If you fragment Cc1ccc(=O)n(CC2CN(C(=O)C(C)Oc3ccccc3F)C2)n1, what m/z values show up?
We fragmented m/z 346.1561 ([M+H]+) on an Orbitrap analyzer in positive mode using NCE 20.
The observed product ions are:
HIGH at m/z 346.1555 [C18H21FN3O3+].
MID at m/z 70.0649 [C4H8N+]	111.0551 [C5H7N2O+]	149.0708 [C8H9N2O+]	163.0865 [C9H11N2O+]	235.1314	236.1081 [C13H15FNO2+].
LOW at m/z 151.0865 [C8H11N2O+].
